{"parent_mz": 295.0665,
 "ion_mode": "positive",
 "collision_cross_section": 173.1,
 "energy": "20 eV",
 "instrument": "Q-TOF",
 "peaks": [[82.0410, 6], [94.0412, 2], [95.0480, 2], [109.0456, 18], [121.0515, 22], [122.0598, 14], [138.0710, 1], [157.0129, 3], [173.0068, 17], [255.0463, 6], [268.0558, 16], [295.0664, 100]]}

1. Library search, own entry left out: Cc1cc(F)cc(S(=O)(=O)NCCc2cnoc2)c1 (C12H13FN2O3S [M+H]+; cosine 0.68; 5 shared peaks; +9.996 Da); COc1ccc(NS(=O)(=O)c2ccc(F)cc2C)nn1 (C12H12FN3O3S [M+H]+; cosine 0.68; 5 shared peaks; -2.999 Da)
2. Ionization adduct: [M+H]+
3. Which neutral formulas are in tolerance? C12H11FN4O2S (+1.9 ppm), C7H12ClFN8S (+4.8 ppm), C7H11F5N4OS (+6.3 ppm), C13H12FN2O3P (+7.7 ppm); 57 CHNOPSFCl formulas within 10 ppm
4. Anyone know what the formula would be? C12H11FN4O2S
5. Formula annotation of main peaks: 268.0558 C11H11FN3O2S+, 173.0068 C7H6FO2S+, 109.0456 C7H6F+
6. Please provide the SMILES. Cc1cc(F)cc(S(=O)(=O)Nc2cnn(CC#N)c2)c1
